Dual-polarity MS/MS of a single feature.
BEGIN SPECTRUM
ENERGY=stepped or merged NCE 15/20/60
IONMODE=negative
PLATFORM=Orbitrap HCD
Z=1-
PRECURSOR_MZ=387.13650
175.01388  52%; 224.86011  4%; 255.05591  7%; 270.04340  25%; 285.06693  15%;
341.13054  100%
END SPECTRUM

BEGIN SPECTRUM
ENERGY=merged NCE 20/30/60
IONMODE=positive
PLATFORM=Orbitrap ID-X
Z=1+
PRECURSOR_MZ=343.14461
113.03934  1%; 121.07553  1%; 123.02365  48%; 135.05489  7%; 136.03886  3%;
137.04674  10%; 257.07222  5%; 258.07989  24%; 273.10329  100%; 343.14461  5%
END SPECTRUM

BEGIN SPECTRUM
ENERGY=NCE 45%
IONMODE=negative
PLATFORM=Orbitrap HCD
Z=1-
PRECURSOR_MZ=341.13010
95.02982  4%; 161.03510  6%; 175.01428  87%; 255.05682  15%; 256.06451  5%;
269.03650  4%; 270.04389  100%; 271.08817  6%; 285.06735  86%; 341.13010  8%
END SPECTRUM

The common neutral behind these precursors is 342.1383 from 387.13650 as [M+HCOO]-, 342.1373 from 343.14461 as [M+H]+, 342.1374 from 341.13010 as [M-H]-.
formula: C19H19FN2O3
fragments: from the [M-H]- precursor, 271.08817 C18H11N2O-, 269.03650 C14H6FN2O3-, 161.03510 C8H5N2O2-, 95.02982 C6H4F-
smiles: CN1C(=O)C(C)(C)COc2cc(NC(=O)c3cccc(F)c3)ccc21
